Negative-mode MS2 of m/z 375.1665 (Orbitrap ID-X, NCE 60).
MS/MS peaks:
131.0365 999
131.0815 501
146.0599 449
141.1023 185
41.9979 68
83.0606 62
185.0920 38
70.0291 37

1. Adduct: [M-H]-
2. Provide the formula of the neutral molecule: C18H24N4O5
3. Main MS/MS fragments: 185.0920 C8H13N2O3-, 141.1023 C7H13N2O-, 131.0815 C5H11N2O2-, 83.0606 C4H7N2-, 41.9979 CNO-
4. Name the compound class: Carboxylic acids and derivatives / Amino acids, peptides, and analogues
5. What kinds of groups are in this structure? carboxylic acid; amide; methoxy; urea; benzene ring; indole
6. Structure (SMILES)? COc1cccc2ccn(CCC(=O)NC(CCCNC(N)=O)C(=O)O)c12
